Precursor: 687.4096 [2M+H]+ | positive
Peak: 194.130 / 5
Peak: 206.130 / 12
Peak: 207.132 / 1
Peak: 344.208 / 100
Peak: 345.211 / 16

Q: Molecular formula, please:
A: C18H25N5O2
Q: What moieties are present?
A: amide, lactam, pyrazole
Q: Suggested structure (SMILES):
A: c1nn(C)cc1C1C(CNC(=O)c2cc[nH]c2CC)CCC(=O)N1C
Q: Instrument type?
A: Bruker timsTOF Pro 2
Q: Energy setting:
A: 20 eV
Q: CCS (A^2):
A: 269.9
